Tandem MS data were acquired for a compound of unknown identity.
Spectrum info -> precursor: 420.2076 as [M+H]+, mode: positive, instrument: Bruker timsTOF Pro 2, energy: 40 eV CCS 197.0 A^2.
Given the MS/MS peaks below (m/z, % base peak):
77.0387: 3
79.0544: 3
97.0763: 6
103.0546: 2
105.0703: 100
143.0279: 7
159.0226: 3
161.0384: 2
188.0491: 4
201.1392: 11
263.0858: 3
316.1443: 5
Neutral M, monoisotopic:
419.1991
Identify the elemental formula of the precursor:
C20H30N5O3S+
Dominant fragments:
201.1392 C13H17N2+; 188.0491 C6H10N3O2S+; 143.0279 C5H7N2OS+; 105.0703 C8H9+; 97.0763 C5H9N2+
Any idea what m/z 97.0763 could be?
C5H9N2+
What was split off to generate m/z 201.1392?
C7H13N3O3S
Which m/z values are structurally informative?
77.0387 = phenyl
Composition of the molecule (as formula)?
C20H29N5O3S
Index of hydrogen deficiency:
9
Predicted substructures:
amide, tertiary amine, sulfonamide, benzene ring, imidazole
Identify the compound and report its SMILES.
C1CN(Cc2ccc(C)cc2)CCCN1C(=O)CNS(=O)(=O)c1cn(C)c(C)n1
